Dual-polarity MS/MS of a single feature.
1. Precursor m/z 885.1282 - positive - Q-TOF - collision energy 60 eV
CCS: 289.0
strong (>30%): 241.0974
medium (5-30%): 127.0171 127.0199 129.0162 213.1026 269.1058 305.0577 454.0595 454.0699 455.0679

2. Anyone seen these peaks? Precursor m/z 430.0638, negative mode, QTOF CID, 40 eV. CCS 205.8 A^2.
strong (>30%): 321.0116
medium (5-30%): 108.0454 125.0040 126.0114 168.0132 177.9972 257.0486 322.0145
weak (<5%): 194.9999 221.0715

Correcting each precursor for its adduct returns 431.0695 from 885.1282 as [2M+Na]+, 431.0711 from 430.0638 as [M-H]-.
1. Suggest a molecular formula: C20H18ClN3O4S
2. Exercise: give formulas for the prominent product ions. from the [M-H]- precursor, 321.0116 C14H10ClN2O3S-, 177.9972 C8H4NO2S-, 168.0132 C7H6NO2S-, 126.0114 C6H5ClN-, 108.0454 C6H6NO-
3. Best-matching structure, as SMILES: c1cccc(NS(=O)(=O)c2cc(NC(=O)c3cc(C4CC4)on3)ccc2C)c1Cl
